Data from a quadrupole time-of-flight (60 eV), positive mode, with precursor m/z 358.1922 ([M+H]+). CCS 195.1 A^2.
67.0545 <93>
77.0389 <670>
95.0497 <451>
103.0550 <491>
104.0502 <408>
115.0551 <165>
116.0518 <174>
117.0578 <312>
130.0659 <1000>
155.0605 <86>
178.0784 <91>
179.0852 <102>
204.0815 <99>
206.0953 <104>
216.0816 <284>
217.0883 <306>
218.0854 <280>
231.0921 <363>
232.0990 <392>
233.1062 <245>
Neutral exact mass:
357.1841
What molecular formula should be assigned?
C23H23N3O
What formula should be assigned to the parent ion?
C23H24N3O+
Key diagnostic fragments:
77.0389 = phenyl
Annotated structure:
CN(Cc1cn(-c2ccccc2)nc1-c1ccccc1)C(=O)C1=CCCC1
